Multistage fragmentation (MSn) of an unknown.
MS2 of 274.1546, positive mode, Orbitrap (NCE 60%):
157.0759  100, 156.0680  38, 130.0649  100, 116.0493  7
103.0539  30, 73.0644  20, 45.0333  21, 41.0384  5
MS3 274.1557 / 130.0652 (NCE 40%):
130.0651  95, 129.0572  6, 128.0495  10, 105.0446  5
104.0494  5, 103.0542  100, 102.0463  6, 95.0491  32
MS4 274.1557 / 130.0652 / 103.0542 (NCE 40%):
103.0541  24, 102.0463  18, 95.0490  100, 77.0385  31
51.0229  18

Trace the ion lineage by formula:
C15H20N3O2+, minus C6H12N2O2 gives C9H8N+, minus CHN gives C8H7+
{"adduct": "[M+H]+", "formula": "C15H19N3O2", "smiles": "c1cncn1-c1ccccc1CNC(=O)C(C)COC"}
